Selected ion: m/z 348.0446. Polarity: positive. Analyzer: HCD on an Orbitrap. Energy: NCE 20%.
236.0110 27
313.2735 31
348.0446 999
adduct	[M+Na]+
formula	C13H15N3O3S2
precursor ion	C13H15N3NaO3S2+
smiles	C1CCn2c(S(=O)(=O)NC(=O)c3csc(C)c3C)cnc21
